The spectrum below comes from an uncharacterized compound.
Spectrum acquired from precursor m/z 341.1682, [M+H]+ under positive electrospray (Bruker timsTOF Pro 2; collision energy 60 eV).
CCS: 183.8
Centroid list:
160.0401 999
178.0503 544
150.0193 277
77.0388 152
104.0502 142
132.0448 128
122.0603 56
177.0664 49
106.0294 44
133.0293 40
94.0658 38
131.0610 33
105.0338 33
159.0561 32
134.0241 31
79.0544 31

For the [M+H]+ case the neutral comes to 341.1682 - 1.0073 = 340.1609 Da.
With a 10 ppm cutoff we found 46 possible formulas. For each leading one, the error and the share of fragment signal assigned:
C12H20N8O4 +0.5 ppm, 100%
C10H22F2N8OS +1.1 ppm, 91%
C17H22F2N2O3 +3.2 ppm, 100%
C15H24F4N2S +3.8 ppm, 87%
C13H21FN8S +4.5 ppm, 100%
Candidates C17H22F2N2O3 and C12H20N8O4 explain the spectrum equally; C17H22F2N2O3 is correct (+3.2 ppm, RDBE 7).
Assigned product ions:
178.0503 C9H8NO3+, loss of C8H15F2N
177.0664 C9H9N2O2+, loss of C8H14F2O
150.0193 C7H4NO3+, loss of C10H19F2N
134.0241 C7H4NO2+, loss of C10H19F2NO
132.0448 C8H6NO+, loss of C9H17F2NO2
122.0603 C7H8NO+, loss of C10H15F2NO2
105.0338 C7H5O+, loss of C10H18F2N2O2
79.0544 C6H7+, loss of C11H16F2N2O3
77.0388 C6H5+, loss of C11H18F2N2O3
Fragments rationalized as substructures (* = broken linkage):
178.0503 *C(=O)c1coc2c1C(=O)NCCC2
So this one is N-[2-(4,4-difluorocyclohexyl)ethyl]-4-oxo-4H,5H,6H,7H,8H-furo[3,2-c]azepine-3-carboxamide, C17H22F2N2O3, with SMILES C1CC(F)(F)CCC1CCNC(=O)c1coc2c1C(=O)NCCC2.
